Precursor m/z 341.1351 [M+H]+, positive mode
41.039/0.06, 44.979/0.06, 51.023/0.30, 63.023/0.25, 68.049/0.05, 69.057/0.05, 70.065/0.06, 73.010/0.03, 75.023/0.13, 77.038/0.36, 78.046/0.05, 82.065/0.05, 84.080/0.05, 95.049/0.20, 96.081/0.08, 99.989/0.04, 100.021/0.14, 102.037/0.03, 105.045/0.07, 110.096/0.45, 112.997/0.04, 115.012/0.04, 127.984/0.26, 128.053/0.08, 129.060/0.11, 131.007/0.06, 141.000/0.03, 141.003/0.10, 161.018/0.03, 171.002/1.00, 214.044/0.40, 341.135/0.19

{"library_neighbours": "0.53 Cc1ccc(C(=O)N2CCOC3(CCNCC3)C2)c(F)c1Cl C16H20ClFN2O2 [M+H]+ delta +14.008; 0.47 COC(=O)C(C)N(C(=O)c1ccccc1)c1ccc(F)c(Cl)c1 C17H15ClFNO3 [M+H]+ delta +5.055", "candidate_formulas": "C16H24N2O2S2 (-0.3 ppm), C10H21ClF4N4O2 (-3.2 ppm), C9H21FN8OS2 (+4.3 ppm); 35 CHNOPSFCl formulas within 5 ppm", "formula": "C16H24N2O2S2", "fragments": "110.096 C7H12N+, 100.021 C4H6NS+, 77.038 C6H5+, 63.023 C5H3+, 51.023 C4H3+", "diagnostic_ions": "77.038 = phenyl; 70.065 = pyrrolinium (proline/pyrrolidine immonium)", "smiles": "C1CCN(CC2CSCCCN2S(=O)(=O)c2ccccc2)C1", "instrument": "Orbitrap ID-X, MSn scans merged into one pseudo-MS2", "collision_energy": "NCE 20/40/45/60 merged"}
